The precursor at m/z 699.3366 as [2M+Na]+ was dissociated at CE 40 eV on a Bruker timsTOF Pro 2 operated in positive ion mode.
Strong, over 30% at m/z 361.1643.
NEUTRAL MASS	338.1743
FORMULA	C19H22N4O2
FRAGMENTS	361.1643 C19H22N4NaO2+
RDBE	11
